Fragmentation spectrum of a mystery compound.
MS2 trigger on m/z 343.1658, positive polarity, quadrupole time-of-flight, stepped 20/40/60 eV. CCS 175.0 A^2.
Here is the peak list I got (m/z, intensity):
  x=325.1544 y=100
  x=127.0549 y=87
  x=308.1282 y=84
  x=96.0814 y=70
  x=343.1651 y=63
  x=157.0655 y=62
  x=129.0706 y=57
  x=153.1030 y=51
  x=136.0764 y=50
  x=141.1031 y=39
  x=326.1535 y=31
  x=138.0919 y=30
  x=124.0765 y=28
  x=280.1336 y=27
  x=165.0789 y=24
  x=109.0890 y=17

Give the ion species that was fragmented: [M+H]+. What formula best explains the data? C19H22N2O4. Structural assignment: NC(=O)CC1(O)CCCN(C(=O)COc2ccc3ccccc3c2)C1.
